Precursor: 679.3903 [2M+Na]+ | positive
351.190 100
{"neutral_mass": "328.2012", "formula": "C17H24N6O", "instrument": "Bruker timsTOF Pro 2", "collision_energy": "stepped 20/40 eV", "ccs": "252.3"}
